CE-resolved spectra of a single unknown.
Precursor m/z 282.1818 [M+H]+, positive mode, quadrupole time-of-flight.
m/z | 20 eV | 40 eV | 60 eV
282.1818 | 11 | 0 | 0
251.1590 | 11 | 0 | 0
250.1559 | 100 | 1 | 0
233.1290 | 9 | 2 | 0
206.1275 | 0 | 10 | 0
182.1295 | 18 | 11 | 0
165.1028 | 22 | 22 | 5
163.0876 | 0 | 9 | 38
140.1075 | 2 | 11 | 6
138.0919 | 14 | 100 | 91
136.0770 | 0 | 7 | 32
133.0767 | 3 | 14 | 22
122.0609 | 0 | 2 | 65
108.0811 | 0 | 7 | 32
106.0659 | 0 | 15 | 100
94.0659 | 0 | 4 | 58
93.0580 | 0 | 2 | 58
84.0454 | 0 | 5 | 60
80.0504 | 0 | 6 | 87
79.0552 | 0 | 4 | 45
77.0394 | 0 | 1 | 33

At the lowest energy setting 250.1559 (C13H20N3O2+) is the base peak; at the highest, 106.0659 (C7H8N+) is.
1. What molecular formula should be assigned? C14H23N3O3
2. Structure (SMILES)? COC(CN1CCC(c2noc(C3CC3)n2)CC1)OC
